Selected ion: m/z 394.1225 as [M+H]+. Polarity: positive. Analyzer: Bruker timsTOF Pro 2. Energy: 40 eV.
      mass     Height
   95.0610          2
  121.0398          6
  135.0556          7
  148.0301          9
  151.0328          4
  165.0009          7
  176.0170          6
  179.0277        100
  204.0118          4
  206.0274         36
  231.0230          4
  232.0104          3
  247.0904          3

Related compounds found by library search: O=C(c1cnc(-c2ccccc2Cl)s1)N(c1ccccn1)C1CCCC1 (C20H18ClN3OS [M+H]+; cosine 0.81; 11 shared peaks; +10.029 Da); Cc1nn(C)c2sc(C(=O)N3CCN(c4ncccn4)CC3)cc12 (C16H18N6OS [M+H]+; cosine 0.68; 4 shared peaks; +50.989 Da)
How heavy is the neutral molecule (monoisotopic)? 393.1147
From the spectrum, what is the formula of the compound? C21H19N3O3S
Peak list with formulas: 206.0274 C10H8NO2S+; 204.0118 C10H6NO2S+; 176.0170 C9H6NOS+; 135.0556 C7H7N2O+; 121.0398 C6H5N2O+
Index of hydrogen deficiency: 14
Functional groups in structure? amide; benzene ring; pyridine; thiazole
What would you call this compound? 2-(1,3-dioxaindan-5-yl)-N-cyclopentyl-N-(pyridin-2-yl)-1,3-thiazole-5-carboxamide
Translate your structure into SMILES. O=C(c1cnc(-c2ccc3c(c2)OCO3)s1)N(c1ccccn1)C1CCCC1
